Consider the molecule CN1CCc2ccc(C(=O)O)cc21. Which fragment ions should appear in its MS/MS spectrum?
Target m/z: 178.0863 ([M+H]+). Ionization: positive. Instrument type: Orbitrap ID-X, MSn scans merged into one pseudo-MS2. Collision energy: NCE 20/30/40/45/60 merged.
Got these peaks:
mass/charge INTENSITY
150.091 999
163.063 774
178.086 663
118.065 560
86.003 481
91.054 431
162.055 338
107.000 296
105.070 205
144.044 188
